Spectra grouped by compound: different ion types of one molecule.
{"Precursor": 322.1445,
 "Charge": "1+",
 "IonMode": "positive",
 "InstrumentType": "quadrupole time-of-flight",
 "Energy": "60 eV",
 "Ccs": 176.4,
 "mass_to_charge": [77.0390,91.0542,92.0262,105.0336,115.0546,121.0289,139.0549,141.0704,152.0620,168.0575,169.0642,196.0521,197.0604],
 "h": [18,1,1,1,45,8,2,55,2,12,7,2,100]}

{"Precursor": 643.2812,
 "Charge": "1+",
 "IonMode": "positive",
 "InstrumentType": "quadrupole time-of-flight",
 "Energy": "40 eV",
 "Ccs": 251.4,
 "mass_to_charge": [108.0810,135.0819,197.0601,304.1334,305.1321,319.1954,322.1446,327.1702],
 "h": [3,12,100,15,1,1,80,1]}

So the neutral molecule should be 321.1372 from 322.1445 as [M+H]+; 321.1370 from 643.2812 as [2M+H]+.
FORMULA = C20H19NO3
FRAGMENTS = from the [2M+H]+ precursor, 322.1446 C20H20NO3+, 304.1334 C20H18NO2+, 197.0601 C13H9O2+
SMILES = C#CC1(O)CCN(C(=O)c2ccccc2Oc2ccccc2)CC1
NAME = 4-ethynyl-1-(2-phenoxybenzoyl)piperidin-4-ol
